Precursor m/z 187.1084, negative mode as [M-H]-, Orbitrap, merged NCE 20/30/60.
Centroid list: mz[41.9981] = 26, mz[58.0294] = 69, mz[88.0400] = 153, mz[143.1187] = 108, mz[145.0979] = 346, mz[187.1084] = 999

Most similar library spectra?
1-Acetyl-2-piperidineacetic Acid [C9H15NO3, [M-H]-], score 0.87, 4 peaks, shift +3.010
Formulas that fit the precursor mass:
C8H16N2O3 (-2.2 ppm)
Which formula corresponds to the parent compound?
C8H16N2O3
Q: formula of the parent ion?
C8H15N2O3-
Annotated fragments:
145.0979 C6H13N2O2-; 143.1187 C7H15N2O-; 88.0400 C3H6NO2-; 58.0294 C2H4NO-
